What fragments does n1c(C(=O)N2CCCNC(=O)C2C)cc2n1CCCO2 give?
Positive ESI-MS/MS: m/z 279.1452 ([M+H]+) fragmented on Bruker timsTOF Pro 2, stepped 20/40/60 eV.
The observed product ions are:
84.0811;0.054[C5H10N+] 95.0244;0.036[C4H3N2O+] 130.0870;0.041 150.0670;0.121[C7H8N3O+] 151.0510;1.000[C7H7N2O2+] 180.0771;0.037[C8H10N3O2+] 194.0932;0.070[C9H12N3O2+] 208.1091;0.423[C10H14N3O2+] 251.1508;0.446[C12H19N4O2+] 279.1461;0.805[C13H19N4O3+]
Ion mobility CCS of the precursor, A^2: 161.6
